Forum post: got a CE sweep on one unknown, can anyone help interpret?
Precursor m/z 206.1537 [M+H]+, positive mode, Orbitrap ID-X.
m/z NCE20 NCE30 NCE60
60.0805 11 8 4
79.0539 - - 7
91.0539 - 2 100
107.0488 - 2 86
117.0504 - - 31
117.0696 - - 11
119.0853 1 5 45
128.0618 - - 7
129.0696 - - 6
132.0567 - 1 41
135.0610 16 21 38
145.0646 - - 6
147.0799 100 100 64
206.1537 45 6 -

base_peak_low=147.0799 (C10H11O+); base_peak_high=91.0539 (C7H7+)
{"fragments": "147.0799 C10H11O+; 132.0567 C9H8O+; 119.0853 C9H11+; 117.0696 C9H9+; 107.0488 C7H7O+; 91.0539 C7H7+; 60.0805 C3H10N+", "formula": "C13H19NO", "smiles": "c1ccc(O)c2c1CC(NCCC)CC2"}
